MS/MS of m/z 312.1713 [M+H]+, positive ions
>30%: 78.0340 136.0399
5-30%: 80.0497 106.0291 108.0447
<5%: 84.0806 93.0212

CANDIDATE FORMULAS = C18H21N3O2 (+2.1 ppm), C11H26FN5S2 (+8.5 ppm), C13H19F2N7 (-9.6 ppm); 26 CHNOPSFCl formulas within 10 ppm
FORMULA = C18H21N3O2
FRAGMENTS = 136.0399 C7H6NO2+, 80.0497 C5H6N+, 78.0340 C5H4N+
SMILES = COc1ncccc1C(=O)N1CCCC(Nc2ccccc2)C1
INSTRUMENT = Bruker timsTOF Pro 2
COLLISION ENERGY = 60 eV
CCS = 171.7
